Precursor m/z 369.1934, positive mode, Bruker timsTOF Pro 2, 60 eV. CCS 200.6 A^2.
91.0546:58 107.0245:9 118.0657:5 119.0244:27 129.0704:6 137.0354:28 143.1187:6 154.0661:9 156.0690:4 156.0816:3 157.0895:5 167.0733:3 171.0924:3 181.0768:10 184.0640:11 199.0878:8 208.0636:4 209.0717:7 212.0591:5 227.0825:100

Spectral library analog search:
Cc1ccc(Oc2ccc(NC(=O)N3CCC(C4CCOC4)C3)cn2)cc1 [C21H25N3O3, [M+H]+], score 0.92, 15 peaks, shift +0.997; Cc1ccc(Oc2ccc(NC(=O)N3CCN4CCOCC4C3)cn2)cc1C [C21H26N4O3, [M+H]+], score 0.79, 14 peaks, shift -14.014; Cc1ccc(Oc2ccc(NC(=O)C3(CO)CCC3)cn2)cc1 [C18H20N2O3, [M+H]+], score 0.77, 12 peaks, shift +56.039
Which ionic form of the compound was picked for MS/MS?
[M+H]+
Which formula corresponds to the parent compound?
C20H24N4O3
Peak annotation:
227.0825 C13H11N2O2+; 184.0640 C11H8N2O+; 181.0768 C12H9N2+; 154.0661 C11H8N+; 137.0354 C6H5N2O2+; 119.0244 C6H3N2O+; 107.0245 C5H3N2O+; 91.0546 C7H7+
Neutral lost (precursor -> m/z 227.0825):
C7H14N2O
Can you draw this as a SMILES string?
O1CCN2CCN(C(=O)Nc3ccc(Oc4ccc(C)cc4)nc3)CC2C1
